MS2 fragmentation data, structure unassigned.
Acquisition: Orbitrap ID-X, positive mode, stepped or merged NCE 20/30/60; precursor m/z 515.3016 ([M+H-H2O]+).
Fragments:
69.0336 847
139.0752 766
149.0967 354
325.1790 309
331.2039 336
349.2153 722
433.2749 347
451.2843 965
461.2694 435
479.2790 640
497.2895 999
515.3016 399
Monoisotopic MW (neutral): 532.3036. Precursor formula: C30H43O7+. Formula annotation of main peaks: 497.2895 C30H41O6+; 479.2790 C30H39O5+; 461.2694 C30H37O4+; 451.2843 C29H39O4+; 349.2153 C24H29O2+; 149.0967 C10H13O+; 139.0752 C8H11O2+; 69.0336 C4H5O+. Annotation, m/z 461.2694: C30H37O4+. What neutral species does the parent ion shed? H2O (water) to 497.2895, H4O2 (two waters) to 479.2790. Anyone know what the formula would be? C30H44O8. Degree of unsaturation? 9. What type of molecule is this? Lipids and lipid-like molecules > Prenol lipids. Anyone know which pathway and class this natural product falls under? Terpenoids; Triterpenoids. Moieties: carboxylic acid, ketone, alcohol, steroid-type tetracycle. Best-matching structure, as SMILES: CC(CC(=O)CC(C)C1CC(=O)C2(C)C3=C(C(=O)C(O)C12C)C1(C)CCC(O)C(C)(C)C1CC3O)C(=O)O. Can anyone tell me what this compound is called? Ganoderic Acid G. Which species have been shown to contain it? Ganoderma lucidum.
